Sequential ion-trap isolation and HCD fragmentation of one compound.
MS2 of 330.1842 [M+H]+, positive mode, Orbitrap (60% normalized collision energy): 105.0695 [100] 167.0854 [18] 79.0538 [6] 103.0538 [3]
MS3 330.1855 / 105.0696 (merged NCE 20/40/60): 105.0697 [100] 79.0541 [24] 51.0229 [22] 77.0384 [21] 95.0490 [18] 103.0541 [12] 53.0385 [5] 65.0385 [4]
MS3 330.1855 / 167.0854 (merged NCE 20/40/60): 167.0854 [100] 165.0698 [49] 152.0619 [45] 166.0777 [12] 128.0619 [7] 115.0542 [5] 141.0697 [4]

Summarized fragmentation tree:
C23H24NO+, minus C15H15NO gives C8H9+
C23H24NO+, minus C10H13NO gives C13H11+
- what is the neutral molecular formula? C23H23NO
- SMILES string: Cc1ccc(CNC(=O)CC(c2ccccc2)c2ccccc2)cc1
- Name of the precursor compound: N-[(4-methylphenyl)methyl]-3,3-diphenylpropanamide
